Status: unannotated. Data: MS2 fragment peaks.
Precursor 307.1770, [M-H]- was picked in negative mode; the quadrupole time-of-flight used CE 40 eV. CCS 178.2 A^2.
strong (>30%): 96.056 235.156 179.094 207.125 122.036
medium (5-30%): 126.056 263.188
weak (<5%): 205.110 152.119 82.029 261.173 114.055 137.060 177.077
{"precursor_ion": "C15H23N4O3-", "formula": "C15H24N4O3", "rdbe": "6", "smiles": "Cc1cc(NC(=O)CN2CCCC2C(=O)O)n(C(C)(C)C)n1"}
